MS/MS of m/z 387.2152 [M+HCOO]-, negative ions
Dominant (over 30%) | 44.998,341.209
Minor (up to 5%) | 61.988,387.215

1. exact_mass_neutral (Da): 342.2168
2. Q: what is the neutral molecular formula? C18H26N6O
3. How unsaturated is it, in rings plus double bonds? 9
4. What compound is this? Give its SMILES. CCC(CC)C(=O)NCCNc1ccc(Nc2cccc(C)n2)nn1
5. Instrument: Orbitrap ID-X
6. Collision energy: NCE 15
